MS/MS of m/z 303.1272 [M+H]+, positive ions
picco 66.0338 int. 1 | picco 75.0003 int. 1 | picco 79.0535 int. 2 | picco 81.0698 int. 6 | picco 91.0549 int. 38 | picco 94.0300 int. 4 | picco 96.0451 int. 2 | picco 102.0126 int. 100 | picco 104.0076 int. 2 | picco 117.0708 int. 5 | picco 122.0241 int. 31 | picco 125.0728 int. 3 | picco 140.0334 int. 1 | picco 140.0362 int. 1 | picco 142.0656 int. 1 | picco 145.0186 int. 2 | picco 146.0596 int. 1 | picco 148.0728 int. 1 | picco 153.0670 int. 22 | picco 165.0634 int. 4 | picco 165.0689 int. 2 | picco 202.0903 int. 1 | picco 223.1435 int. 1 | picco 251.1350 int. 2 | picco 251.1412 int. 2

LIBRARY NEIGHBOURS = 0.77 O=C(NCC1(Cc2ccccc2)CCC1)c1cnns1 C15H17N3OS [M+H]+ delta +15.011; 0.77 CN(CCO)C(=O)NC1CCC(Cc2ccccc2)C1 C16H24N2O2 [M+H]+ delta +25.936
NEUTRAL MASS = 302.1201
CANDIDATE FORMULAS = C15H18N4OS (-0.7 ppm), C10H18F4N4S (+3.6 ppm), C8H15FN10S (+4.4 ppm), C20H15FN2 (-6.6 ppm); 39 CHNOPSFCl formulas within 10 ppm
FORMULA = C15H18N4OS
FRAGMENTS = 117.0708 C9H9+; 102.0126 C2H4N3S+; 91.0549 C7H7+; 81.0698 C6H9+
SMILES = O=C(Nc1nncs1)NC(c1ccccc1)C1CCCC1
INSTRUMENT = Bruker timsTOF Pro 2
COLLISION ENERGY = 40 eV
CCS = 174.1
